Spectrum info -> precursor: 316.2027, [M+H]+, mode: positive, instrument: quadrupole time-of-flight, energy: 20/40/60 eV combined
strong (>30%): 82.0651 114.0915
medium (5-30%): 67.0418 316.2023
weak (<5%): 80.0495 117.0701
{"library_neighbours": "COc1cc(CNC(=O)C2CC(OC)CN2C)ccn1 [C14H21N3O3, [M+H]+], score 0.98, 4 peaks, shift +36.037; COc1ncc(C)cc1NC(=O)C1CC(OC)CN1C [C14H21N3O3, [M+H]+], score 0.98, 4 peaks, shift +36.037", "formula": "C18H25N3O2", "fragments": "114.0915 C6H12NO+; 82.0651 C5H8N+; 67.0418 C4H5N+", "smiles": "CCCN(Cc1ccc(C#N)cc1)C(=O)C1CC(OC)CN1C", "name": "(2S,4S)-N-[(4-cyanophenyl)methyl]-4-methoxy-1-methyl-N-propylpyrrolidine-2-carboxamide"}
